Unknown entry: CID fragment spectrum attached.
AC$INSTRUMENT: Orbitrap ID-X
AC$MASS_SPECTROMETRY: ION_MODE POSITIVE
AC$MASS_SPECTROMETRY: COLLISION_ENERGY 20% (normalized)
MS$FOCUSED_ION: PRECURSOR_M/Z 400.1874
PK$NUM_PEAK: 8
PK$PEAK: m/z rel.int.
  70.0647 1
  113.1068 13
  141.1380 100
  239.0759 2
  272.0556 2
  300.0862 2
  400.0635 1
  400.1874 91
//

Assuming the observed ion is [M+H]+, M is 400.1874 - 1.0073 = 399.1801 Da.
Elemental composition C22H29N3S2 (-0.4 ppm, RDBE 10), picked from 40 formulas within 5 ppm.
Product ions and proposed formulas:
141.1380 C8H17N2+, loss of C14H13NS2
113.1068 C6H13N2+, loss of C16H17NS2
Fragment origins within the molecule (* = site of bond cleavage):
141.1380 *CCCN1CCN(C)CC1
113.1068 *CN1CCN(C)CC1
Name: thiethylperazine; Formula: C22H29N3S2; SMILES: CCSc1ccc2c(c1)N(CCCN1CCN(C)CC1)c1ccccc1S2
